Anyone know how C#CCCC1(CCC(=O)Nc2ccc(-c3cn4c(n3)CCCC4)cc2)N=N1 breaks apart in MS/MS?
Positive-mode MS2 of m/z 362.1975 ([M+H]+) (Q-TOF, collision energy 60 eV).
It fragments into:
132.0685/56 [C8H8N2+]
144.0712/67
145.0762/82
147.0923/57
171.0821/158
172.0875/124 [C10H10N3+]
184.0897/100
186.1160/840 [C12H14N2+]
211.1223/55
212.1213/335
213.1268/999
226.1345/183 [C14H16N3+]
240.1137/115 [C14H14N3O+]
254.1296/361 [C15H16N3O+]
